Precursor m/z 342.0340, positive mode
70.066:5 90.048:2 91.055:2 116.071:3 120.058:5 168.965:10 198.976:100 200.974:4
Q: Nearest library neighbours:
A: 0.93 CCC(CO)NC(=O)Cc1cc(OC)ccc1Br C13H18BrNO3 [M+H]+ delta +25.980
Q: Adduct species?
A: [M+H]+
Q: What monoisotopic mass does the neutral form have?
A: 341.0263
Q: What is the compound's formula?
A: C14H16BrNO4
Q: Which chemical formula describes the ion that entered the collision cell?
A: C14H17BrNO4+
Q: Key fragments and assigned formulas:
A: 198.976 C8H8BrO+; 168.965 C7H6Br+; 70.066 C4H8N+
Q: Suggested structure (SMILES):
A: COc1ccc(Br)c(CC(=O)NC2(C(=O)O)CCC2)c1
Q: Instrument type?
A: Bruker timsTOF Pro 2
Q: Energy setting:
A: 40 eV
Q: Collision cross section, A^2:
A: 164.4
